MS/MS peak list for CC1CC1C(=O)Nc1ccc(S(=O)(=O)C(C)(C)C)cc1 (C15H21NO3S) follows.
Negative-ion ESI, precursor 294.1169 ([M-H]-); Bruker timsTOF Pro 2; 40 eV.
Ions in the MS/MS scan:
#Product m/z, Relative intensity, ion
173.0847, 100, C11H11NO-
189.0797, 10, 
91.0421, 7, 
92.0487, 5, C6H6N-
118.0294, 3, C7H4NO-
134.0245, 3, 
107.0370, 2, 
CCS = 198.3
